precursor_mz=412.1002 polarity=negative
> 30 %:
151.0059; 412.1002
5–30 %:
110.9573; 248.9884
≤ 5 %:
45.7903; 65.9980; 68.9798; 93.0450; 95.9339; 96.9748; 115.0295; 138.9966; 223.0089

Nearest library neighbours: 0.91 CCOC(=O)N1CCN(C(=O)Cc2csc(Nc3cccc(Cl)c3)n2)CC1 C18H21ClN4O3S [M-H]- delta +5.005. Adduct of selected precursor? [M-H]-. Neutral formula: C20H20ClN5OS. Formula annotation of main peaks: 248.9884 C11H6ClN2OS-; 115.0295 C7H3N2-. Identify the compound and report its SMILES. C(C(=O)N1CCN(c2ccccn2)CC1)c1csc(Nc2cccc(Cl)c2)n1. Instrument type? Orbitrap ID-X. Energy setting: merged NCE 20/45/60.
